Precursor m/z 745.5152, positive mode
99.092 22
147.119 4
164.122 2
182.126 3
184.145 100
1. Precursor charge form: [2M+H]+
2. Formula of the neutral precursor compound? C21H32N4O2
3. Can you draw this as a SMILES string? CC(C)(C)c1ccc(CNC(=O)N2CCN(CC(=O)NC3CC3)CC2)cc1
4. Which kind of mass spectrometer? Bruker timsTOF Pro 2
5. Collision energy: 60 eV
6. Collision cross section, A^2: 274.4
